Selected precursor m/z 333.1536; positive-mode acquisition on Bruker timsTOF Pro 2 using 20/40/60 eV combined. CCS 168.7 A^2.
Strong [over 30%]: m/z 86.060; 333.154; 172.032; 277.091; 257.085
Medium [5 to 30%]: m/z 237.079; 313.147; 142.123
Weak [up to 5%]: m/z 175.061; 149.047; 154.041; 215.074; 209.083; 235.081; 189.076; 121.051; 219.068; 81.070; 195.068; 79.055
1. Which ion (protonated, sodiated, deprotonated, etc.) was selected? [M+H]+
2. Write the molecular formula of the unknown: C14H19F3N4O2
3. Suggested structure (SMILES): Cn1cc(NC(=O)N2CCOCC2CC2CC2)c(C(F)(F)F)n1
